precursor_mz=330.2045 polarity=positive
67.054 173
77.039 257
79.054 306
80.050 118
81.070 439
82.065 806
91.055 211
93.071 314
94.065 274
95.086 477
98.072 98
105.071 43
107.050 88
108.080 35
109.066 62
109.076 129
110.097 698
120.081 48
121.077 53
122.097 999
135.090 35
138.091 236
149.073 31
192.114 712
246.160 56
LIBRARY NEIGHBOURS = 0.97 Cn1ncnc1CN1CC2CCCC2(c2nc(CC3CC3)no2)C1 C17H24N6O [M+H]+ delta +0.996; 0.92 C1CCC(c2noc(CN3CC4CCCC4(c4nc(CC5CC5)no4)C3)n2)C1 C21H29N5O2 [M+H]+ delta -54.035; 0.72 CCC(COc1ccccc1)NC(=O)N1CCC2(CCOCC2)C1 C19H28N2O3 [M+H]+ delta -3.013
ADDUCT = [M+H]+
CANDIDATE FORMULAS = C16H23N7O (+2.5 ppm), C12H28FN3O6 (+3.1 ppm), C11H29FN5O3P (-6.0 ppm), C11H23F4N7 (+6.4 ppm), C15H27N3O5 (+6.5 ppm); 23 CHNOPSFCl formulas within 10 ppm
FORMULA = C16H23N7O
PRECURSOR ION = C16H24N7O+
FRAGMENTS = 192.114 C10H14N3O+, 122.097 C8H12N+, 110.097 C7H12N+, 95.086 C7H11+, 81.070 C6H9+
SMILES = Cn1nnnc1CN1CC2CCCC2(c2nc(CC3CC3)no2)C1
INSTRUMENT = Bruker timsTOF Pro 2
COLLISION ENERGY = 60 eV
CCS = 176.4
